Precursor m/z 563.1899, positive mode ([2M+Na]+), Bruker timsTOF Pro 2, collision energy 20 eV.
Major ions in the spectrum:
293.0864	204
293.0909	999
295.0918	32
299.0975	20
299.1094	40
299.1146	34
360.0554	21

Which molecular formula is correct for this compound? C15H14N2O3.
